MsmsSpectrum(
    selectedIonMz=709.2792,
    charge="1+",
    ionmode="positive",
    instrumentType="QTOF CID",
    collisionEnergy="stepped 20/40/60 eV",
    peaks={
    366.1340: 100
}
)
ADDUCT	[2M+Na]+
FORMULA	C17H18FN5O2
